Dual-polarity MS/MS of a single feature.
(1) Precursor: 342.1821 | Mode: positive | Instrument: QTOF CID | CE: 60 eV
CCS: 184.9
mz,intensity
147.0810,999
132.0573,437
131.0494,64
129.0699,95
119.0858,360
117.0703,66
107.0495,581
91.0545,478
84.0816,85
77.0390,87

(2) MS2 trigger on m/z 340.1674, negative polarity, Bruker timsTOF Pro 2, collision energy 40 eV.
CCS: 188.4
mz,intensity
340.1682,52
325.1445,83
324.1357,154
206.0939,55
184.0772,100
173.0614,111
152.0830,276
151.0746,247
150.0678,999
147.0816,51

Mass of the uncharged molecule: 341.1748 from 342.1821 as [M+H]+; 341.1747 from 340.1674 as [M-H]-.
Question: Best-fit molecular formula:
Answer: C19H23N3O3
Question: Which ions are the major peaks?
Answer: from the [M-H]- precursor, 324.1357 C18H18N3O3-, 184.0772 C12H10NO-, 173.0614 C11H9O2-, 152.0830 C7H10N3O-, 150.0678 C7H8N3O-
Question: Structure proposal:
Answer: Cc1noc(C2CCN(C(=O)C3CCCc4c(O)cccc43)CC2)n1
